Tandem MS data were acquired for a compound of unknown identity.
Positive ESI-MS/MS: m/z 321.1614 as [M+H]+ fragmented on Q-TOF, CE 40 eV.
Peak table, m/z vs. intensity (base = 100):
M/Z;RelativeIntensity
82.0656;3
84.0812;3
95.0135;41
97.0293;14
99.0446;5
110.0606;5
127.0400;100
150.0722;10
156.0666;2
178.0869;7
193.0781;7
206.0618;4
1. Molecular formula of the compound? C17H21FN2O3
2. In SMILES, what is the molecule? COC(=O)C1(C(=O)N2CCC(Nc3ccccc3F)CC2)CC1
